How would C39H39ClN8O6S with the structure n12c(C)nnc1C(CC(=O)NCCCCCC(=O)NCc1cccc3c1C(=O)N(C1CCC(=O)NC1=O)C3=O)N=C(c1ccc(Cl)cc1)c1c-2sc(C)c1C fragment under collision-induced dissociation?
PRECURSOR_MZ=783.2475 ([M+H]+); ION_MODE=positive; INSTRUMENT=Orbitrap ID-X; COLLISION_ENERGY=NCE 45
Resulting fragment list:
      m/z    Height
-------------------
  341.062      1.00
  383.073      0.45
  218.075      0.32
  288.098      0.29
  246.070      0.27
  289.056      0.20
  314.051      0.19
  271.071      0.14
  355.075      0.12
  342.070      0.11
  177.066      0.10
  220.090      0.10
